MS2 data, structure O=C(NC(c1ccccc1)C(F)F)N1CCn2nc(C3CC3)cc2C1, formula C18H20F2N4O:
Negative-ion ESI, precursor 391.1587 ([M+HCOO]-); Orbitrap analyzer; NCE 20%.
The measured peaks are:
44.998 : 3 | 162.035 : 5 | 162.103 : 8 C9H12N3- | 172.007 : 2 | 182.042 : 6 | 323.034 : 12 |
325.146 : 7 C18H18FN4O- | 345.152 : 100 C18H19F2N4O-
